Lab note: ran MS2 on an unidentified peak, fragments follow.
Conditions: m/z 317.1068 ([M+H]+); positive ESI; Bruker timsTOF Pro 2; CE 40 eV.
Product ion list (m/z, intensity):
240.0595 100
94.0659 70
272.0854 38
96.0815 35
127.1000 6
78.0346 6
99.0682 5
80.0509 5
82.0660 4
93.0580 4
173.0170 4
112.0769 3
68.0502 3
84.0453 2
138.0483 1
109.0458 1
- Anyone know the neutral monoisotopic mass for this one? 316.0990
- State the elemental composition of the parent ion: C14H19ClFN2O3+
- What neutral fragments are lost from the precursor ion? CH3NO (formamide (or NH3 + CO)) to 272.0854
- Molecular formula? C14H18ClFN2O3
- Which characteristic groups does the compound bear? amide, methoxy, tertiary amine, benzene ring, pyrrolidine, aryl fluoride, aryl chloride
- Predicted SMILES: c1c(F)ccc(OCCN2CC(OC)CC2C(N)=O)c1Cl
